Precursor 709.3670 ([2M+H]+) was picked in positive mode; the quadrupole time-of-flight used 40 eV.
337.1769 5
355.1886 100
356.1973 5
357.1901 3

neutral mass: 354.1804
formula: C18H22N6O2
fragments: 355.1886 C18H23N6O2+, 337.1769 C18H21N6O+
name: 1-{3-hydroxy-3-[(4-methyl-4H-1,2,4-triazol-3-yl)methyl]piperidin-1-yl}-2-(1H-indazol-1-yl)ethan-1-one
smiles: Cn1cnnc1CC1(O)CCCN(C(=O)Cn2ncc3ccccc32)C1
